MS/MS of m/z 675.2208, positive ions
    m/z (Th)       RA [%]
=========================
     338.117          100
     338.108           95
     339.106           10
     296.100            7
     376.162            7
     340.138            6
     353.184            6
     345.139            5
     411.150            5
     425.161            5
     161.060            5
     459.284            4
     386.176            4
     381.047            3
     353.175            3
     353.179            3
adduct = [2M+H]+
formula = C18H15N3O4
smiles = C=CCOc1ccc(C(=O)Nc2ccc(-c3noc(=O)[nH]3)cc2)cc1
name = N-[4-(5-oxo-4,5-dihydro-1,2,4-oxadiazol-3-yl)phenyl]-4-(prop-2-en-1-yloxy)benzamide
instrument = Bruker timsTOF Pro 2
collision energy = 20 eV
ccs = 266.4
